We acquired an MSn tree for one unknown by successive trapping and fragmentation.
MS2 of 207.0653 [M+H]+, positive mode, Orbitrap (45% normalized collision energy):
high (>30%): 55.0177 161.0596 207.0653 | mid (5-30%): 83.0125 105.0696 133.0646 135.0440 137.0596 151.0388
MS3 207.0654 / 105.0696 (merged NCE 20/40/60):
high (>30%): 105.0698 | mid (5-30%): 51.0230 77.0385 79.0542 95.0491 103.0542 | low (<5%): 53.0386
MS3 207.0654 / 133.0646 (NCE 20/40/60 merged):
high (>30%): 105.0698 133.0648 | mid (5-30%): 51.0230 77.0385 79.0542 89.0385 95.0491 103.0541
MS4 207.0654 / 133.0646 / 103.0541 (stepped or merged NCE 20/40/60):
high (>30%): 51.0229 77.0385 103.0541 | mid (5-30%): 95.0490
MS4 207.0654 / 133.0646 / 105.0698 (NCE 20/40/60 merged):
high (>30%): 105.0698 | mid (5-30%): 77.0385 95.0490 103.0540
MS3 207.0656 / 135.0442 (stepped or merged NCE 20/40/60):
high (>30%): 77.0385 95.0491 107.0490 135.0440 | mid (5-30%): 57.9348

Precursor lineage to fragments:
C11H11O4+, minus C2H2O3 gives C9H9O+, minus CH2O gives C8H7+
C11H11O4+, minus C2H2O3 gives C9H9O+, minus CO gives C8H9+
C11H11O4+, minus C3H4O2 gives C8H7O2+
Question: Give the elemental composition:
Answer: C11H10O4
Question: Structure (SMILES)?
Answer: c1(=O)oc(CO)cc2c(C)cc(O)cc12
Question: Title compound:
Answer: 7-Hydroxy-3-(hydroxymethyl)-5-methylisochromen-1-one
